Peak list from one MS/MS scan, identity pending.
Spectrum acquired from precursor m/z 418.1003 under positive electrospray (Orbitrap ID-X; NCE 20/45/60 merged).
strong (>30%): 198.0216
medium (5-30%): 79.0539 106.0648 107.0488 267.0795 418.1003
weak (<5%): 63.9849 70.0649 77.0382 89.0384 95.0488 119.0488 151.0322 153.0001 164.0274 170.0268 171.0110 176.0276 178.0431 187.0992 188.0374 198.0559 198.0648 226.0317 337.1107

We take [M+H]+, so the intact neutral weighs 418.1003 - 1.0073 = 417.0930 Da.
114 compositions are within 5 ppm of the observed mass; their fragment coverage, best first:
C18H19N5O3S2 +0.2 ppm, 100%
C17H21ClFN3O4S +1.2 ppm, 100%
C16H21FN3O5PS +1.6 ppm, 100%
C12H18F3N5O6S +0.1 ppm, 99%
Coverage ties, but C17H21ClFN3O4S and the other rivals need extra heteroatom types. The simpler C18H19N5O3S2 is right (+0.2 ppm; RDBE 12).
Product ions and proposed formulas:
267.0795 C12H15N2O3S+, loss of C6H5N3S
198.0216 C8H8NO3S+, loss of C10H12N4S
170.0268 C7H8NO2S+, loss of C11H12N4OS
106.0648 C7H8N+, loss of C11H12N4O3S2
89.0384 C7H5+, loss of C11H15N5O3S2
Matched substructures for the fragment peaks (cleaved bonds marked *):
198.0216 *C(=O)c1cc(S(N)(=O)=O)ccc1C
170.0268 *c1cc(S(N)(=O)=O)ccc1C
89.0384 *c1ccc(C)c(*)c1
It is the C18H19N5O3S2 compound drawn as Cc1ccc(S(N)(=O)=O)cc1C(=O)N1CCN(c2ncnc3sccc23)CC1.
